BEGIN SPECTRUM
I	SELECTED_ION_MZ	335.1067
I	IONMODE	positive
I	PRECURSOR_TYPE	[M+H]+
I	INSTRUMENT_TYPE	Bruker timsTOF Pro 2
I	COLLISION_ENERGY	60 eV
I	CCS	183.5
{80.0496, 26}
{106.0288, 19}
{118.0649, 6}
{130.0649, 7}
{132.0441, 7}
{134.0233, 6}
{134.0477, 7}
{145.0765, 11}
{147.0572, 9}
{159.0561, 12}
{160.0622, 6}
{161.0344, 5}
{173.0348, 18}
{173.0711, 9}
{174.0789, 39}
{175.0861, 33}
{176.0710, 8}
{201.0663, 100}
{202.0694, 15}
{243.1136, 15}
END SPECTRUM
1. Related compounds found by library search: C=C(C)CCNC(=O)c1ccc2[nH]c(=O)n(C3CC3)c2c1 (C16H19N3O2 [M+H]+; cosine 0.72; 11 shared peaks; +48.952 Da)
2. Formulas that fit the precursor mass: C16H18N2O4S (+2.1 ppm), C15H21Cl2FN2O (-6.2 ppm), C11H16F2N6O2S (-8.8 ppm); 88 CHNOPSFCl formulas within 10 ppm
3. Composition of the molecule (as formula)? C16H18N2O4S
4. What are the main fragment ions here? 243.1136 C14H15N2O2+; 201.0663 C11H9N2O2+; 175.0861 C10H11N2O+; 174.0789 C10H10N2O+; 173.0348 C9H5N2O2+; 159.0561 C9H7N2O+; 145.0765 C9H9N2+; 80.0496 C5H6N+
5. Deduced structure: O=S1(=O)CCC(CC(=O)Nc2ccc3nc(C4CC4)oc3c2)C1
6. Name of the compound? N-(2-cyclopropyl-1,3-benzoxazol-6-yl)-2-(1,1-dioxo-1lambda6-thiolan-3-yl)acetamide
